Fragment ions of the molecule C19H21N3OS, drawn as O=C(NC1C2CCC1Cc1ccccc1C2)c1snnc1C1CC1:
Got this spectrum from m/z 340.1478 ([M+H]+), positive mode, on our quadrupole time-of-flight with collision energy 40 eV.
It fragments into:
> 30 %: 127.034 / 129.071
5–30 %: 70.996 / 84.004 / 91.055 / 97.011 / 105.071 / 115.055 / 117.071 / 128.063 / 141.070 / 143.087 / 144.084 / 169.102 / 171.117 / 340.149
Ion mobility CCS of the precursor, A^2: 181.2
